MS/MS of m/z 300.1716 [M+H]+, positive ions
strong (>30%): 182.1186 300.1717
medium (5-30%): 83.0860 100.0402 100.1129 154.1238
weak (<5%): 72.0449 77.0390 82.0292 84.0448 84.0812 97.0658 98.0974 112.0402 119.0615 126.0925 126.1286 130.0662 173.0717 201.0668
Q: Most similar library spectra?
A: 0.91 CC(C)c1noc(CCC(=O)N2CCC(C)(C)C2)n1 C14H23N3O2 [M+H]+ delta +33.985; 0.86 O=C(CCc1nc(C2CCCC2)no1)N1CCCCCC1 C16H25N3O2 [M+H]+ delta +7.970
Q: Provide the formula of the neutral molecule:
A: C17H21N3O2
Q: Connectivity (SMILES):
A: CC1(C)CCN(C(=O)CCc2nc(-c3ccccc3)no2)C1
Q: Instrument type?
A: Bruker timsTOF Pro 2
Q: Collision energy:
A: 20/40/60 eV combined
Q: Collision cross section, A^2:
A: 176.1
